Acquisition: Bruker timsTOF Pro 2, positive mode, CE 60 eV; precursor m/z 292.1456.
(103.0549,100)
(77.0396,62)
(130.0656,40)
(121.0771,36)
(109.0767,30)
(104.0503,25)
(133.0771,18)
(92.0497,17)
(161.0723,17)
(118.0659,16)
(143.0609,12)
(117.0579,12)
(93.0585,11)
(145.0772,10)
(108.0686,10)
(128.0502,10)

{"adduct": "[M+H]+", "candidate_formulas": "C16H22NO2P (-1.7 ppm), C12H19F2N3O3 (-3.9 ppm), C18H17N3O (+4.0 ppm), C10H21N5O3S (+6.2 ppm), C15H21N3OS (-7.6 ppm); 20 CHNOPSFCl formulas within 10 ppm", "formula": "C18H17N3O", "diagnostic_ions": "77.0396 = phenyl", "smiles": "CC(Nc1ccc2c(c1)NC(=O)CC2)c1cccc(C#N)c1"}
